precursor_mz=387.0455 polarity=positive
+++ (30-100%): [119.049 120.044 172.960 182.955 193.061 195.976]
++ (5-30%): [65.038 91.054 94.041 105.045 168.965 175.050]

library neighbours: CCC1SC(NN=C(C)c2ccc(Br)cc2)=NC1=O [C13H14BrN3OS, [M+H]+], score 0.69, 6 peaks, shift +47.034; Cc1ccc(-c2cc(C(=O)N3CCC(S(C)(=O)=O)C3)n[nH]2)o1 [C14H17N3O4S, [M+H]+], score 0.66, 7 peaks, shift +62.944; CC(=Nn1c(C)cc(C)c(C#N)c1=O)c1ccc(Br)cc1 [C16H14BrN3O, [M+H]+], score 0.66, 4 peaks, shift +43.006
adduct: [M+H]+
formula: C17H15BrN4O2
smiles: CC(=NNC(=O)c1cc(-c2ccc(C)o2)[nH]n1)c1ccc(Br)cc1
instrument: Orbitrap ID-X
collision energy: NCE 60
